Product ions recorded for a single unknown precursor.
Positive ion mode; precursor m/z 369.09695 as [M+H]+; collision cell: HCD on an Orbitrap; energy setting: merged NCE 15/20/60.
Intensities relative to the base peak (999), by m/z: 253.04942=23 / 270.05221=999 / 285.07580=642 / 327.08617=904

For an [M+H]+ ion, the uncharged species has mass 369.09695 - 1.0073 = 368.0897 Da.
Mass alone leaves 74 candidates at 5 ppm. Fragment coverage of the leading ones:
C10H20ClF3N4O3S 0.0 ppm, 100%
C20H16O7 +0.2 ppm, 100%
C9H20F3N4O4PS +0.5 ppm, 100%
C12H17F5O7 +0.6 ppm, 100%
C11H24ClF2N2O3PS -1.4 ppm, 100%
Equal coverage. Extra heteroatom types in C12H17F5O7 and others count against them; C20H16O7 stands (+0.2 ppm, RDBE 13).
Proposed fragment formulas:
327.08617 C18H15O6+, loss of ketene (C2H2O)
285.07580 C16H13O5+, loss of C4H4O2
Cleaved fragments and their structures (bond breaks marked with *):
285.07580 *Oc1cc(O*)c2c(=O)cc(-c3ccccc3)oc2c1OC
Record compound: 5,7-Diacetoxy-8-methoxyflavone [C20H16O7] COc1c(OC(C)=O)cc(OC(C)=O)c2c(=O)cc(-c3ccccc3)oc12
Name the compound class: Flavonoids
